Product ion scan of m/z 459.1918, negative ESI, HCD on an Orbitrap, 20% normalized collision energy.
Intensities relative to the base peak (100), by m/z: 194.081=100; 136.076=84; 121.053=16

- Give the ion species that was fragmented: [M+HCOO]-
- Mass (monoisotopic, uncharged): 414.1943
- What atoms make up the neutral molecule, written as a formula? C26H26N2O3
- Assign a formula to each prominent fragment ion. 194.081 C10H12NO3-, 136.076 C8H10NO-
- SMILES: COc1ccc(OCC(=O)N(C)C(c2ccc(C)cc2)c2c[nH]c3ccccc23)cc1
